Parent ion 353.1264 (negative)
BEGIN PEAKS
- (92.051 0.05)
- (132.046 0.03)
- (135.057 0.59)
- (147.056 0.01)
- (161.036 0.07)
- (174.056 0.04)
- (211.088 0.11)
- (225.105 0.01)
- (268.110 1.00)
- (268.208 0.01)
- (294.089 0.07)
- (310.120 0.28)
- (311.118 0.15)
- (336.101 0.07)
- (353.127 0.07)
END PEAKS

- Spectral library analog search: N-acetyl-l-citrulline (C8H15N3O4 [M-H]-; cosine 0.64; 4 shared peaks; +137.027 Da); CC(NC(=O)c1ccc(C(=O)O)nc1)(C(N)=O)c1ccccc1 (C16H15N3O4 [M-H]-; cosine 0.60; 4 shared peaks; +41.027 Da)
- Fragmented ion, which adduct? [M-H]-
- Deduce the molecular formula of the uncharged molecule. C18H18N4O4
- Give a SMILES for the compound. CC(=O)N(CC(=O)Nc1cccc(C(=O)NC(N)=O)c1)c1ccccc1
- So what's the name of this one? N-{3-[(carbamoylamino)carbonyl]phenyl}-2-(N-phenylacetamido)acetamide
- Instrument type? Bruker timsTOF Pro 2
- Which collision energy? 20/40/60 eV combined
- CCS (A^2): 189.8
